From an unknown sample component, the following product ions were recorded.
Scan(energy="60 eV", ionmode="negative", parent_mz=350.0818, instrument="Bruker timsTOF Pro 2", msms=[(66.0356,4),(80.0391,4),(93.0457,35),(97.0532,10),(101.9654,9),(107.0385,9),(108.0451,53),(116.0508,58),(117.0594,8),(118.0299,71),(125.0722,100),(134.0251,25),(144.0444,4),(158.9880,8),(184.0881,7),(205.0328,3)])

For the [M-H]- case the neutral comes to 350.0818 + 1.0073 = 351.0891 Da.
A 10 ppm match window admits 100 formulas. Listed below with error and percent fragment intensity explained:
C13H11F2N7O3 -0.2 ppm, 98%
C14H23FNO2PS2 -0.3 ppm, 100%
C15H17N3O5S +0.5 ppm, 100%
C10H18ClN7O3S +3.0 ppm, 100%
C16H19ClN3O2P -3.6 ppm, 99%
Tie-break: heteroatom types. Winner C15H17N3O5S (+0.5 ppm, RDBE 9); runner-up C10H18ClN7O3S needs more element kinds.
Taking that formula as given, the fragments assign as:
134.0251 C7H4NO2-, loss of C8H12N2O3S
125.0722 C6H9N2O-, loss of C9H7NO4S
118.0299 C7H4NO-, loss of C8H12N2O4S
117.0594 C8H7N-, loss of C7H9N2O5S
116.0508 C8H6N-, loss of C7H10N2O5S
108.0451 C6H6NO-, loss of C9H10N2O4S
107.0385 C6H5NO-, loss of C9H11N2O4S
93.0457 C5H5N2-, loss of C10H11NO5S
66.0356 C4H4N-, loss of C11H12N2O5S
Which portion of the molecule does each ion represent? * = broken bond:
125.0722 *c1cnn(CCOC)c1
117.0594 *c1cccc2c1N(*)CC2
116.0508 *c1cccc2c1N(*)CC2
93.0457 *CCn1cc(*)cn1
The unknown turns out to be 1-{[1-(2-methoxyethyl)-1H-pyrazol-4-yl]sulfonyl}-2,3-dihydro-1H-indole-7-carboxylic acid; its formula is C15H17N3O5S and its SMILES is COCCn1cc(S(=O)(=O)N2CCc3cccc(C(=O)O)c32)cn1.
Isomers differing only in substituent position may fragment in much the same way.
